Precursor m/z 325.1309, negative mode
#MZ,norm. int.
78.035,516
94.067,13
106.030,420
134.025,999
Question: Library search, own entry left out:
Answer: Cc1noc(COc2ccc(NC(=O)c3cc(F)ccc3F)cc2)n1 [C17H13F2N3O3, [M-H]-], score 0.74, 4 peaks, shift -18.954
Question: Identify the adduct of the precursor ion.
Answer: [M-H]-
Question: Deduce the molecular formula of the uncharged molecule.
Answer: C17H18N4O3
Question: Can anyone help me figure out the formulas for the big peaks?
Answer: 134.025 C7H4NO2-; 106.030 C6H4NO-; 78.035 C5H4N-
Question: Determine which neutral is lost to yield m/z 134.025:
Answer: C10H13N3O
Question: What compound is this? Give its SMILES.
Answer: Cc1nnc(COc2ccc(NC(=O)C3(C#N)CCCC3)cc2)o1
Question: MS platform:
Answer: Bruker timsTOF Pro 2
Question: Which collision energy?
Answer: 60 eV
Question: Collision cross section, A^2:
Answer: 185.7
